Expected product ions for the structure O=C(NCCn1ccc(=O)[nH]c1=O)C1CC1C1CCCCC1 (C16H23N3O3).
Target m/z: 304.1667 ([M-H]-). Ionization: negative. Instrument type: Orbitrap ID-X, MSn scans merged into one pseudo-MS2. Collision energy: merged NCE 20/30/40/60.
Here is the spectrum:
mz,intensity
41.9982,999
94.0297,73
111.0199,182
166.1236,22
167.1076,563
261.1608,278
304.1666,441
